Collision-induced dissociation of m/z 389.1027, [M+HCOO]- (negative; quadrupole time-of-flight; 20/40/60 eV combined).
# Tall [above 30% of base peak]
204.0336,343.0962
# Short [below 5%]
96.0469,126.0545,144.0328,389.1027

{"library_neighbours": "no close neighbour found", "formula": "C17H17ClN4O2", "fragments": "343.0962 C17H16ClN4O2-; 204.0336 C10H7ClN3-", "neutral_losses": "CH2O2 (formic acid from the adduct) to 343.0962", "groups": "lactam; alcohol; benzene ring; pyrimidine; aryl chloride", "smiles": "O=C1NCC(O)CC12CN(c1ccnc(-c3cccc(Cl)c3)n1)C2", "name": "2-[2-(3-chlorophenyl)pyrimidin-4-yl]-8-hydroxy-2,6-diazaspiro[3.5]nonan-5-one"}
